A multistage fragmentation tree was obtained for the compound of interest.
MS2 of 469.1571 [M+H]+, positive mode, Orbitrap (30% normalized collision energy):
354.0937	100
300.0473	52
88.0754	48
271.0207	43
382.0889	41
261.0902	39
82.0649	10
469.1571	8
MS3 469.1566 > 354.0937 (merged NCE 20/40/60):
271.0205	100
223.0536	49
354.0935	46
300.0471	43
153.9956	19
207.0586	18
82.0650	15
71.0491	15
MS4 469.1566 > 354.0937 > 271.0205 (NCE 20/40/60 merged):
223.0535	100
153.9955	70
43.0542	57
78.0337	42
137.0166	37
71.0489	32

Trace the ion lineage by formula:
C20H29N4O5S2+ -(C5H9NO2)-> C15H20N3O3S2+ -(C5H9N)-> C10H11N2O3S2+
State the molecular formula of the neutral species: C20H28N4O5S2. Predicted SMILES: Cc1sc(-c2noc(C(C)C)n2)cc1S(=O)(=O)N1CCC(C(=O)N2CCOCC2)CC1.
